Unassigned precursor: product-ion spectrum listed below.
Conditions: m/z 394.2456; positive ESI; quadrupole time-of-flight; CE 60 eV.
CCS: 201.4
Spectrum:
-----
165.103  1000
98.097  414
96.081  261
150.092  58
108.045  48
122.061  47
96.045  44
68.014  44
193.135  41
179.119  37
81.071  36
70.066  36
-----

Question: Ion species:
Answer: [M+H]+
Question: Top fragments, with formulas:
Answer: 165.103 C9H13N2O+, 98.097 C6H12N+, 96.081 C6H10N+
Question: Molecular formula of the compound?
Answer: C19H31N5O4
Question: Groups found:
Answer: amide; carbamate; piperidine; morpholine
Question: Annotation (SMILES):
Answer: CC(C)CCn1cc(C(=O)N2CCCCC2COC(=O)N2CCOCC2)nn1
